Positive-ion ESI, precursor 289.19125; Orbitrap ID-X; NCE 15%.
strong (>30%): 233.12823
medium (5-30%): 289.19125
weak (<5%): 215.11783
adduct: [M+H]+
neutral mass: 288.1838
formula: C17H24N2O2
smiles: CC(C)(C)OC(=O)C12CNCC1CN(c1ccccc1)C2
